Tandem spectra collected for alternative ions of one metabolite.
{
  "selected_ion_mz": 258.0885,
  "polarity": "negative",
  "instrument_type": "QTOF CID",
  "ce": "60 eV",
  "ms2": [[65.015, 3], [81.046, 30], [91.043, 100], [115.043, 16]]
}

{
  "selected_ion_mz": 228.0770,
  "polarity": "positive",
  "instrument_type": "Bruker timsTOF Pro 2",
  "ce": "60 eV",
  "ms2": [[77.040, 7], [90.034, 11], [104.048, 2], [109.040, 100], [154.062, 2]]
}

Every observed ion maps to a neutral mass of 259.0958 from 258.0885 as [M-H]-; 259.0959 from 228.0770 as [M+H-CH3OH]+.
Formula	C13H13N3O3
Fragments	from the [M-H]- precursor, 91.043 C6H5N-, 81.046 C4H5N2-
Name	methyl 3-(3-methyl-1H-pyrazole-5-amido)benzoate
Smiles	c1(C(=O)OC)cccc(NC(=O)c2cc(C)n[nH]2)c1
